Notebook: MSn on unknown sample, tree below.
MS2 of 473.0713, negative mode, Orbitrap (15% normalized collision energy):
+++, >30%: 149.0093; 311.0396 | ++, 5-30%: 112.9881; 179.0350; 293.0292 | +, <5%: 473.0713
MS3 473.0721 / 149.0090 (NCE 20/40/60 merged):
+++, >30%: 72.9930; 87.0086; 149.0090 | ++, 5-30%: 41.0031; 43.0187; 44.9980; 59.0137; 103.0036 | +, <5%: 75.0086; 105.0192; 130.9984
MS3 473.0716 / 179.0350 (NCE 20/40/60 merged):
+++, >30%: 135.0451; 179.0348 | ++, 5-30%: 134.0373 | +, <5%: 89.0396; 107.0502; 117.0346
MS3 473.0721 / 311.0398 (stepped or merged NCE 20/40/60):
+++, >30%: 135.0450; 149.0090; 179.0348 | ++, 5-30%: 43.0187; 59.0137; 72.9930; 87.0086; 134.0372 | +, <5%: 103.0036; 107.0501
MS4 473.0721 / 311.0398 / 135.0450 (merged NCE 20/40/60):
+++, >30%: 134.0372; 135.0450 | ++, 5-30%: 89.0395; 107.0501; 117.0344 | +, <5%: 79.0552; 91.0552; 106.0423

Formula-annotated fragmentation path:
C22H17O12-, minus C18H12O6 gives C4H5O6-
C22H17O12-, minus C13H10O8 gives C9H7O4-
C22H17O12-, minus C9H6O3 gives C13H11O9-, minus C5H4O7 gives C8H7O2-
adduct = [M-H]-
formula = C22H18O12
class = Organic acids and derivatives > Carboxylic acids and derivatives > Tetracarboxylic acids and derivatives
np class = Shikimates and Phenylpropanoids > Phenylpropanoids (C6-C3)
name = Chicoric acid
smiles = O=C(C=Cc1ccc(O)c(O)c1)OC(C(=O)O)C(OC(=O)C=Cc1ccc(O)c(O)c1)C(=O)O
